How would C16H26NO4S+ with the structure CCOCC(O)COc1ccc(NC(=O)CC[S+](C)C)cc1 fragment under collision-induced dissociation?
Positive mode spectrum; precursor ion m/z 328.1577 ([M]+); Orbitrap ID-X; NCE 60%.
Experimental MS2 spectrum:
big peaks: 108.044 [C6H6NO+] 122.060 [C7H8NO+] 57.033 [C3H5O+] 75.044 [C3H7O2+] 59.049 [C3H7O+]
mid-size peaks: 103.075 [C5H11O2+] 45.033 [C2H5O+] 55.018 [C3H3O+] 81.033 [C5H5O+] 134.060 [C8H8NO+]
small peaks: 94.041 [C6H6O+] 118.065 [C8H8N+] 41.038 [C3H5+] 120.081 [C8H10N+] 95.049 [C6H7O+] 224.128 [C12H18NO3+]
